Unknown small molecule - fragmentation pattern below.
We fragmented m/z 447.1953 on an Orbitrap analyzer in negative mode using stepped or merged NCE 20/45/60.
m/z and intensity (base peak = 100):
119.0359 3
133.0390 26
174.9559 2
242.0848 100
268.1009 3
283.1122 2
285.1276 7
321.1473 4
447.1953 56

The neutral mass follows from [M-H]- as 447.1953 + 1.0073 = 448.2026 Da.
Candidates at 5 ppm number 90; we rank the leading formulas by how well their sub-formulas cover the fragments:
C16H27ClF2N10O 0.0 ppm, 99%
C24H25FN6O2 +0.6 ppm, 99%
C15H28N8O8 -1.0 ppm, 99%
C21H29ClF4N4 +2.0 ppm, 99%
Fragment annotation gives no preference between C24H25FN6O2 and C15H28N8O8; C24H25FN6O2 is the formula (+0.6 ppm, RDBE 15).
Going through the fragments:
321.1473 C17H17N6O-, loss of C7H7FO
242.0848 C12H9FN5-, loss of C12H15NO2
133.0390 C5H3N5-, loss of C19H21FNO2
119.0359 C5H3N4-, loss of C19H21FN2O2
Structure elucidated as CC(C)Oc1ccc(C(=O)NCCn2ncc3c(NCc4ccc(F)cc4)ncnc32)cc1; its formula is C24H25FN6O2.
